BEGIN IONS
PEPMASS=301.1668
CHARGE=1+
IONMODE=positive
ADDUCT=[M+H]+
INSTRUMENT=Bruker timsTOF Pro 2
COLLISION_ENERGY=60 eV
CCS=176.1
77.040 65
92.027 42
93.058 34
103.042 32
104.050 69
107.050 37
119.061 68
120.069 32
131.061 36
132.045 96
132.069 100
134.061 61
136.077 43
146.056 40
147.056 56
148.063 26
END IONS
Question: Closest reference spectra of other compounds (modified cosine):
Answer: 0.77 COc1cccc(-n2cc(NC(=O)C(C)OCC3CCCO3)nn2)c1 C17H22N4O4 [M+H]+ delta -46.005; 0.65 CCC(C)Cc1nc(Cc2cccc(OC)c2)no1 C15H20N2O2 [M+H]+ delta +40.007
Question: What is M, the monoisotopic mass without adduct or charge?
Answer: 300.1586
Question: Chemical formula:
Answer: C16H20N4O2
Question: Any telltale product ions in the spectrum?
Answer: 77.040 = phenyl
Question: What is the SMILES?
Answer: C=C(C)CC(C)C(=O)Nc1cn(-c2cccc(OC)c2)nn1
